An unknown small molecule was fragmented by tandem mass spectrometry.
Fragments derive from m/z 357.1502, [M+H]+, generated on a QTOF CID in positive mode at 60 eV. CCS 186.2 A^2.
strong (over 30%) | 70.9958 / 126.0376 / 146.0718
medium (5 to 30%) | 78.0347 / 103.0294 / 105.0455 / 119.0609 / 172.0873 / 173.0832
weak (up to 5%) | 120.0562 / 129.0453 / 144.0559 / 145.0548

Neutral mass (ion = [M+H]+): 357.1502 - 1.0073 = 356.1429 Da.
Considering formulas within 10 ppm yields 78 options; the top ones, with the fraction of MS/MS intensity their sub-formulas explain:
C14H21FN6O2S -0.4 ppm, 100%
C15H25N4O2PS -1.9 ppm, 100%
C16H25ClN4OS -2.3 ppm, 100%
C17H20N6OS +2.8 ppm, 100%
Rather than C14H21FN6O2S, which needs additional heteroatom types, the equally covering C17H20N6OS is selected (+2.8 ppm, RDBE 11).
Fragment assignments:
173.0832 C9H9N4+, loss of C8H12N2OS
172.0873 C10H10N3+, loss of C7H11N3OS
146.0718 C8H8N3+, loss of C9H13N3OS
129.0453 C8H5N2+, loss of C9H16N4OS
126.0376 C6H8NS+, loss of C11H13N5O
119.0609 C7H7N2+, loss of C10H14N4OS
105.0455 C6H5N2+, loss of C11H16N4OS
103.0294 C6H3N2+, loss of C11H18N4OS
78.0347 C5H4N+, loss of C12H17N5OS
The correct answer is 4-(3-cyanopyridin-2-yl)-N-[(2-ethyl-1,3-thiazol-4-yl)methyl]piperazine-1-carboxamide, C17H20N6OS, SMILES N1(C(=O)NCc2csc(CC)n2)CCN(c2ncccc2C#N)CC1.
